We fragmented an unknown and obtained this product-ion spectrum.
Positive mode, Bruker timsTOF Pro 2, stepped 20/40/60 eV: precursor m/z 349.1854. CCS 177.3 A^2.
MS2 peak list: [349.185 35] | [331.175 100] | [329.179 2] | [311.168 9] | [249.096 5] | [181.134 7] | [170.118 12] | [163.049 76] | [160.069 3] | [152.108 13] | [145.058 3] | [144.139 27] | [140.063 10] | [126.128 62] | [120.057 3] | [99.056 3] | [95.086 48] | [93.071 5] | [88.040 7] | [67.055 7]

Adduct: [M+H]+
Precursor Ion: C15H24F3N4O2+
Formula: C15H23F3N4O2
Rdbe: 5
Smiles: CN(CC1CCCCC1O)C(=O)NCc1cn(C)nc1C(F)(F)F
